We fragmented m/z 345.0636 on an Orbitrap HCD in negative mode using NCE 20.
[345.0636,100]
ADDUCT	[M-H]-
FORMULA	C13H13F3N4O2S
